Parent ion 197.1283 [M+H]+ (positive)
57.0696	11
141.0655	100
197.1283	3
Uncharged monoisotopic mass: 196.1212. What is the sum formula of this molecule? C10H16N2O2. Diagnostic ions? 57.0696 = butyl cation. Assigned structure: CCc1c(C(=O)O)cnn1C(C)(C)C. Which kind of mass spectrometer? Orbitrap ID-X. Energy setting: NCE 15.
